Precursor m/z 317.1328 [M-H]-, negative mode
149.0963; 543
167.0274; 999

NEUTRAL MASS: 318.1402
FORMULA: C17H22N2O2S
SMILES: Cc1cc(=O)nc(SCCOc2ccc(C(C)(C)C)cc2)[nH]1
INSTRUMENT: Orbitrap ID-X
COLLISION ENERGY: NCE 20
